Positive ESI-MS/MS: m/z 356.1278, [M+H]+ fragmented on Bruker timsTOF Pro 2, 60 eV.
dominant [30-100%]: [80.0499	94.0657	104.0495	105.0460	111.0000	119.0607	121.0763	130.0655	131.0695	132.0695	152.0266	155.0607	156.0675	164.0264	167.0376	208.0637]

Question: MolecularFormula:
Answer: C18H18ClN5O
Question: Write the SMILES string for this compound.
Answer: Cc1cc(NC(=O)C2CC2c2cnn(C)c2)nn1-c1cccc(Cl)c1
